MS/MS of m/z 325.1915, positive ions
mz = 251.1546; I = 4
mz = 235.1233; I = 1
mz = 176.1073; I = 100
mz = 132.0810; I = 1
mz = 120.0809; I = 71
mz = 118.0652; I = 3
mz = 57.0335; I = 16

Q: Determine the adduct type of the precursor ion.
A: [M+H]+
Q: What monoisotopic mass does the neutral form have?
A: 324.1838
Q: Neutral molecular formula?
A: C20H24N2O2
Q: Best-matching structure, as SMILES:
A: CCC(=O)N(CCN(C(=O)CC)c1ccccc1)c1ccccc1
Q: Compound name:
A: N-phenyl-N-[2-(propionylanilino)ethyl]propanamide
Q: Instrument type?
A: Orbitrap ID-X
Q: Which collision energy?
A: NCE 60
